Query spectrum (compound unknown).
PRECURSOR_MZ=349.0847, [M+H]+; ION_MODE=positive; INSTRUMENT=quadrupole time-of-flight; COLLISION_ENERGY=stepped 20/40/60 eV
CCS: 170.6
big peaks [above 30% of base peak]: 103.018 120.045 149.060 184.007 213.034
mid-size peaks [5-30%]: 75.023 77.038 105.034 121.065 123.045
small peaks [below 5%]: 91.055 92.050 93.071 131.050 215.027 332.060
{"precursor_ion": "C16H17N2O5S+", "formula": "C16H16N2O5S", "name": "4-{[(2,3-dihydro-1,4-benzodioxin-6-yl)methyl]sulfamoyl}benzamide", "smiles": "O1CCOc2cc(CNS(=O)(=O)c3ccc(C(N)=O)cc3)ccc21"}
